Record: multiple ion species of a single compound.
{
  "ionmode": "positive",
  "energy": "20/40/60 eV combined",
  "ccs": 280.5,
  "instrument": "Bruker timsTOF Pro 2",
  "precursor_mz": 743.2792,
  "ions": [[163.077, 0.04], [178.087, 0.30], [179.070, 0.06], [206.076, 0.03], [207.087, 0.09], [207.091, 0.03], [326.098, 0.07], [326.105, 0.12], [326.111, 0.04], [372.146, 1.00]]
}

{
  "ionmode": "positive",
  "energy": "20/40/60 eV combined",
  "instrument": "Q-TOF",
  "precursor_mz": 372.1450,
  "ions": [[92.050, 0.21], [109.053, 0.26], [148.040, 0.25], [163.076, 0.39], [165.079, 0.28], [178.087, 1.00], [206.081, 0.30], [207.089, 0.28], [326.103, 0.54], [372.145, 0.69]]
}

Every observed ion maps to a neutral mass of 371.1360 from 743.2792 as [2M+H]+; 371.1377 from 372.1450 as [M+H]+.
Formula	C20H21NO6
Fragments	from the [M+H]+ precursor, 326.103 C18H16NO5+, 207.089 C11H13NO3+, 206.081 C11H12NO3+, 178.087 C10H12NO2+, 163.076 C10H11O2+
Smiles	CCOC(=O)c1ccc(OCC(=O)Nc2ccc3c(c2)OCCCO3)cc1
